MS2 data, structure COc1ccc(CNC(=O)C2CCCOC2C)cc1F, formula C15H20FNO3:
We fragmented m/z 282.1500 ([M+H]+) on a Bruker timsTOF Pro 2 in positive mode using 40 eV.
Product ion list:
Major (30-100%): m/z 139.0560 [C8H8FO+]
Moderate (5-30%): m/z 77.0393	105.0342
CCS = 168.1
